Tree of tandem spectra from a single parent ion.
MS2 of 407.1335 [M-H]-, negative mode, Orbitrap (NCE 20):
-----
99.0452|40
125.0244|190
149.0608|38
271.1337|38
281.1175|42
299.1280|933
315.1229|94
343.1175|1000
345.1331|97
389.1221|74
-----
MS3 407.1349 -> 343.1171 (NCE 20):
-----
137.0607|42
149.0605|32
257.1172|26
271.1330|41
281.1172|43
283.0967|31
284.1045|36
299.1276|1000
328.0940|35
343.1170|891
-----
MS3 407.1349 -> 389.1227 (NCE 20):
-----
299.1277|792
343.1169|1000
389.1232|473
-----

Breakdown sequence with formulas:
C20H23O9- -(CH4O3)-> C19H19O6-
C20H23O9- -(H2O)-> C20H21O8-
1. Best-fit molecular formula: C20H24O9
2. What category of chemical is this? Terpene lactones
3. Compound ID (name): Eurycomanone
4. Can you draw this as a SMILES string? C1(=C)C(O)C2(O)OCC34C(CC5C(C)=CC(=O)C(O)C5(C)C23)OC(=O)C(O)C14O
5. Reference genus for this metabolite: Eurycoma
